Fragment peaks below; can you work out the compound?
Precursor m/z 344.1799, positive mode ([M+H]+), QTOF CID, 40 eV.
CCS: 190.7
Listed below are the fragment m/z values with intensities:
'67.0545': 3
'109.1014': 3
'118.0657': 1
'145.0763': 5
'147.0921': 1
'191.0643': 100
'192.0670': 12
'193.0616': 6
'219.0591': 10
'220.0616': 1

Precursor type [M+H]+; M(neutral) = 344.1799 - 1.0073 = 343.1726 Da.
43 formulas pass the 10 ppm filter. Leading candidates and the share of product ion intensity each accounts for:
C19H25N3OS +2.3 ppm, 99%
C11H21N9O4 +2.8 ppm, 99%
C16H23F2N3O3 +5.5 ppm, 99%
C12H22FN9S +6.8 ppm, 99%
Both C19H25N3OS and C11H21N9O4 account for the product ions equally. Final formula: C19H25N3OS (+2.3 ppm, RDBE 9).
Going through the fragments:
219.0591 C11H11N2OS+, loss of C8H15N
191.0643 C10H11N2S+, loss of C9H15NO
145.0763 C9H9N2+, loss of C10H17NOS
Rough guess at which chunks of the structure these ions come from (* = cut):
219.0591 *C(=O)CSc1nc(C)c(C)c(C)c1C#N
191.0643 *CSc1nc(C)c(C)c(C)c1C#N
145.0763 *c1nc(C)c(C)c(C)c1C#N
Identified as 2-[(3-cyano-4,5,6-trimethylpyridin-2-yl)sulfanyl]-N-[2-(cyclohex-1-en-1-yl)ethyl]acetamide (C19H25N3OS); SMILES: C(#N)c1c(SCC(=O)NCCC2=CCCCC2)nc(C)c(C)c1C
